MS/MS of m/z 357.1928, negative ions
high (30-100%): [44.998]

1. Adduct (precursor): [M+HCOO]-
2. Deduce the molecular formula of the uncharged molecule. C18H24N4O
3. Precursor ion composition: C19H25N4O3-
4. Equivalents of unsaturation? 9
5. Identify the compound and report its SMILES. C(Cc1ccc(-c2ccnn2C)cc1)NC(=O)NC1CCCC1
6. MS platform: Orbitrap ID-X
7. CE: NCE 60%
